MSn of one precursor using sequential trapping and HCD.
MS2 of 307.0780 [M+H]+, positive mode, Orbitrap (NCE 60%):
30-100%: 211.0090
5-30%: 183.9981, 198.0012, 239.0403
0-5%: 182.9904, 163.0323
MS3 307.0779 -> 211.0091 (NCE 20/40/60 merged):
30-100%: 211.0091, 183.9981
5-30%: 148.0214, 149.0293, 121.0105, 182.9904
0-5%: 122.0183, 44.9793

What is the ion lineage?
C14H16ClN4S+ -(C5H8N2)-> C9H8ClN2S+
What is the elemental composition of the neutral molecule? C14H15ClN4S. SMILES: Cc1cc(Cl)cc2sc(NCCCn3ccnc3)nc12.
